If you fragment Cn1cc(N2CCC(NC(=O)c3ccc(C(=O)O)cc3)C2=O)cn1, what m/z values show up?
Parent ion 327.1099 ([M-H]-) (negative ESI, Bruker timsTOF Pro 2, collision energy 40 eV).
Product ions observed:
# large (>30%)
146.061, 119.051
# medium (5-30%)
77.039, 283.121, 96.056, 106.042, 236.085, 159.035, 160.042, 201.069
# small (<5%)
205.070
Ion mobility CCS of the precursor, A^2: 204.4
